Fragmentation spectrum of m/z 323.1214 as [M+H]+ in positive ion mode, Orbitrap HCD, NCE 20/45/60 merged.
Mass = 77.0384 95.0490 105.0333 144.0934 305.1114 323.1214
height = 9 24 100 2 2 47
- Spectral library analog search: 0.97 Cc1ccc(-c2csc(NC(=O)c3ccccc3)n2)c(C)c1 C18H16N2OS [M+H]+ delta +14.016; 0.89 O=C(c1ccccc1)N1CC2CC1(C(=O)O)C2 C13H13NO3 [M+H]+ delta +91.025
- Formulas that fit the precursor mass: C19H18N2OS (+0.4 ppm), C8H18ClF3N6O2 (+2.9 ppm), C11H22F3O5P (-4.9 ppm); 29 CHNOPSFCl formulas within 5 ppm
- Identify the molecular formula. C19H18N2OS
- Annotated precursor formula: C19H19N2OS+
- Which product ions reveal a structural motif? 105.0333 = benzoyl; 77.0384 = phenyl
- Translate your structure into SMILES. s1cc(-c2c(C)cc(C)cc2C)nc1NC(=O)c1ccccc1
- Name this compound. INH6
